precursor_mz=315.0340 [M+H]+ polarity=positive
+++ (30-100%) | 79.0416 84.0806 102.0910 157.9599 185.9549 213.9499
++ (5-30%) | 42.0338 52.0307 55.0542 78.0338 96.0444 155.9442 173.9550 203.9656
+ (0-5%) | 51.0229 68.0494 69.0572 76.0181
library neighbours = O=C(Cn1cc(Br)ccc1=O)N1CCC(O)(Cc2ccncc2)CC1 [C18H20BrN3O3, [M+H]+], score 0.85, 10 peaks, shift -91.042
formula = C12H15BrN2O3
smiles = CCC1(O)CN(C(=O)Cn2cc(Br)ccc2=O)C1
instrument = Orbitrap ID-X, MSn scans merged into one pseudo-MS2
collision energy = NCE 15/20/40/60 merged
